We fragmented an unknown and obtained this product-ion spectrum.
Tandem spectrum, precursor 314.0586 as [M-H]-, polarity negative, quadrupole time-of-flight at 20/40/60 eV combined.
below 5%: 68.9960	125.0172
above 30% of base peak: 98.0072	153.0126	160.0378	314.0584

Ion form [M-H]-; neutral M computed as 314.0586 + 1.0073 = 315.0659.
64 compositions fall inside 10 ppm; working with C13H12F3N3OS (+1.8 ppm; RDBE 8).
Product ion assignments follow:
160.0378 C7H5F3N-, loss of C6H6N2OS
153.0126 C6H5N2OS-, loss of C7H6F3N
125.0172 C5H5N2S-, loss of C8H6F3NO
98.0072 C4H4NS-, loss of C9H7F3N2O
68.9960 CF3-, loss of C12H11N3OS
Observed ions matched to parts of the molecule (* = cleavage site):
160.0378 *c1ccc(C(F)(F)F)nc1C
153.0126 *C(=O)NCc1nc(C)cs1
125.0172 *NCc1nc(C)cs1
98.0072 *c1nc(C)cs1
The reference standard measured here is 2-methyl-N-[(4-methyl-1,3-thiazol-2-yl)methyl]-6-(trifluoromethyl)pyridine-3-carboxamide, C13H12F3N3OS, Cc1csc(CNC(=O)c2ccc(C(F)(F)F)nc2C)n1.
